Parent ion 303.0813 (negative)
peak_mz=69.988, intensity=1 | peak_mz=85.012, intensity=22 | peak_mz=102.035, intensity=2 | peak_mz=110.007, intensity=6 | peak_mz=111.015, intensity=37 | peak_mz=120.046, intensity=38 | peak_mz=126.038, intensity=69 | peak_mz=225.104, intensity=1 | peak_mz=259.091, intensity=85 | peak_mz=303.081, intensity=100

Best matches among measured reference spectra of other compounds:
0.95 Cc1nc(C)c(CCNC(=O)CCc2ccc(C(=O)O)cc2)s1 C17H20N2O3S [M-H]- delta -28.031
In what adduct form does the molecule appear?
[M-H]-
Determine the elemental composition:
C15H16N2O3S
Parent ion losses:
CO2 (carbon dioxide) to 259.091
Identify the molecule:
3-{[2-(2,4-dimethyl-1,3-thiazol-5-yl)ethyl]carbamoyl}benzoic acid
Elucidated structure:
C(CNC(=O)c1cccc(C(=O)O)c1)c1sc(C)nc1C
MS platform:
Bruker timsTOF Pro 2
Which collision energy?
20/40/60 eV combined
Collision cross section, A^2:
176.4
